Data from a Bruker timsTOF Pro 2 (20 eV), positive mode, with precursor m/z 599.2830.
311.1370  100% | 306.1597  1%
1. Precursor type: [2M+Na]+
2. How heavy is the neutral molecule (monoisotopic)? 288.1474
3. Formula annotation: C16H20N2O3
4. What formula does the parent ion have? C32H40N4NaO6+
5. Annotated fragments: 311.1370 C16H20N2NaO3+
